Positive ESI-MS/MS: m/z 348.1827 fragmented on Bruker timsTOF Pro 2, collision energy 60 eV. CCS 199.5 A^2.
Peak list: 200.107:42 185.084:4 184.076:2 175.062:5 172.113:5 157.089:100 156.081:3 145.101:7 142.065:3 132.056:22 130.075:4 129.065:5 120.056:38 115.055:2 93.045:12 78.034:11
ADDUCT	[M+H]+
CANDIDATE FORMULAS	C20H21N5O (+2.3 ppm), C20H29NS2 (+3.7 ppm), C11H28Cl2FN7 (-3.8 ppm), C13H28ClF2N3O3 (-9.5 ppm), C14H25F4NO4 (+9.9 ppm); 39 CHNOPSFCl formulas within 10 ppm
FORMULA	C20H21N5O
SMILES	CC(C)(C)c1ccc2cc(C(=O)NCc3nnc4ccccn34)[nH]c2c1
